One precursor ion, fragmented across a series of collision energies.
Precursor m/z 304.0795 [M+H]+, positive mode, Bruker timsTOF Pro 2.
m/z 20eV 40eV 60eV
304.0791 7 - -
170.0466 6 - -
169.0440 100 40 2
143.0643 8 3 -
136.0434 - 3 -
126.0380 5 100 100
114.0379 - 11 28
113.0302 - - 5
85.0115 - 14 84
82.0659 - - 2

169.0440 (C7H9N2OS+) rules the low-energy spectrum, and 126.0380 (C6H8NS+) rules the high-energy one.
Q: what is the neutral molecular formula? C11H17N3O3S2
Predicted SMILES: Cc1nc(CCNC(=O)NC2CCS(=O)(=O)C2)cs1
